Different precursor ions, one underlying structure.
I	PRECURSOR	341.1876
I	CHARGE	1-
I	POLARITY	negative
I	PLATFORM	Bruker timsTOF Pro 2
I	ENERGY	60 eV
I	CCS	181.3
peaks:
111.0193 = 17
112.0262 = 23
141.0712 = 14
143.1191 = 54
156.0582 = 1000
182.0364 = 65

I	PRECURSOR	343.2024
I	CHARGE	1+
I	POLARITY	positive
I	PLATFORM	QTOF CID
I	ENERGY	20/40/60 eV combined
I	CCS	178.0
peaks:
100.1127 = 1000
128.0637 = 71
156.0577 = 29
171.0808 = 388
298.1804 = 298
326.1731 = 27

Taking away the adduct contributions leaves 342.1949 from 341.1876 as [M-H]-, 342.1951 from 343.2024 as [M+H]+.
Q: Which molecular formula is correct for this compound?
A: C20H26N2O3
Q: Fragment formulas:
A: from the [M-H]- precursor, 182.0364 C12H6O2-; 156.0582 C11H8O-; 143.1191 C7H15N2O-
Q: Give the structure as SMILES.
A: c1ccc(CC(=O)NC(C)(CC(C)C)C(N)=O)c2cc(OC)ccc12
